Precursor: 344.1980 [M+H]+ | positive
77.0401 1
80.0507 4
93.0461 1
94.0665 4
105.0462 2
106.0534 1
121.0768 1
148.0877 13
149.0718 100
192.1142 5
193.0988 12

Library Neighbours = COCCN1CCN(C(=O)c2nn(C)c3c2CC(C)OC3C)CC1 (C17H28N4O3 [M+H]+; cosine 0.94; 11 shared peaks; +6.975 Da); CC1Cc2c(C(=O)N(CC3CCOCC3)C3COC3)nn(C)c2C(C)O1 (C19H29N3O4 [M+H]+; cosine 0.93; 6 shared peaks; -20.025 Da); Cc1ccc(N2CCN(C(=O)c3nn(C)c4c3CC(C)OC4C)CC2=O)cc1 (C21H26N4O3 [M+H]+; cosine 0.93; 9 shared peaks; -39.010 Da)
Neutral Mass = 343.1896
Candidate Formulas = C9H26FN9O2S (-2.0 ppm), C19H25N3O3 (+3.3 ppm), C19H25F4N (-4.6 ppm), C12H30FN5OS2 (+9.2 ppm); 39 CHNOPSFCl formulas within 10 ppm
Formula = C19H25N3O3
Fragments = 193.0988 C10H13N2O2+; 192.1142 C10H14N3O+; 149.0718 C8H9N2O+; 148.0877 C8H10N3+
Groups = amide; benzene ring; pyrazole
Name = rac-(5R,7S)-1,5,7-trimethyl-N-[2-(2-methylphenoxy)ethyl]-1H,4H,5H,7H-pyrano[3,4-c]pyrazole-3-carboxamide
Smiles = Cc1ccccc1OCCNC(=O)c1nn(C)c2c1CC(C)OC2C
Instrument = Bruker timsTOF Pro 2
Collision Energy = 60 eV
Ccs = 188.2
